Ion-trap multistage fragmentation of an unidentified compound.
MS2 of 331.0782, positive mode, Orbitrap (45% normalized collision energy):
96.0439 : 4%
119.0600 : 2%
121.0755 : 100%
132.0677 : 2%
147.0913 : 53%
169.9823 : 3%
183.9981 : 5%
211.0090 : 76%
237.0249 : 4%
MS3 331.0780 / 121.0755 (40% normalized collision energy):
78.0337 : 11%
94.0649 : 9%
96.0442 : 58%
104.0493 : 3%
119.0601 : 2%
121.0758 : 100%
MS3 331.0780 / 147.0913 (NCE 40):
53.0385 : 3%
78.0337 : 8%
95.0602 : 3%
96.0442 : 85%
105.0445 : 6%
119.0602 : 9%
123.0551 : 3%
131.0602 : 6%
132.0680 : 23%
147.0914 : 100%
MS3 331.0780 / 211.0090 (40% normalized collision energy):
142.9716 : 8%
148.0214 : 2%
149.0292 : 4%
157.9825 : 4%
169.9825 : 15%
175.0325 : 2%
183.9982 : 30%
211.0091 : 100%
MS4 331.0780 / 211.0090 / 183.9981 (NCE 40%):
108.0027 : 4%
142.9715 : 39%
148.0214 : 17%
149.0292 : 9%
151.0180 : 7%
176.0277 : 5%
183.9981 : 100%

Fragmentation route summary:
C16H16ClN4S+, minus C9H7ClN2S gives C7H9N2+
C16H16ClN4S+, minus C7H5ClN2S gives C9H11N2+
C16H16ClN4S+, minus C7H8N2 gives C9H8ClN2S+, minus CHN gives C8H7ClNS+
adduct: [M+H]+
formula: C16H15ClN4S
smiles: Clc1cccc2sc(N3CCN(c4ccccn4)CC3)nc12
name: 4-chloro-2-[4-(pyridin-2-yl)piperazin-1-yl]-1,3-benzothiazole
